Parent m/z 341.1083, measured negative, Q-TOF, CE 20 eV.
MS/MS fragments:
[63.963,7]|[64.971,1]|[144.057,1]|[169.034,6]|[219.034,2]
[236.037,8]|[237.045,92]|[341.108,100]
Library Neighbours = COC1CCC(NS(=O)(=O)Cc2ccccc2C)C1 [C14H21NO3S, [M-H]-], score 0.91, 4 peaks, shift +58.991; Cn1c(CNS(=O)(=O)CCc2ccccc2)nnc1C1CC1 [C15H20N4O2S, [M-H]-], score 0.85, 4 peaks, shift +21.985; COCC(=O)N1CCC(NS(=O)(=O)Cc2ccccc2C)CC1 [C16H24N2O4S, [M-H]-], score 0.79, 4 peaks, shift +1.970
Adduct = [M-H]-
Neutral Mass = 342.1150
Formula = C17H18N4O2S
Precursor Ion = C17H17N4O2S-
Fragments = 237.045 C9H9N4O2S-, 236.037 C9H8N4O2S-, 63.963 O2S-
Name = 1-(2-methylphenyl)-N-{[6-(1H-pyrazol-1-yl)pyridin-3-yl]methyl}methanesulfonamide
Smiles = Cc1ccccc1CS(=O)(=O)NCc1ccc(-n2cccn2)nc1
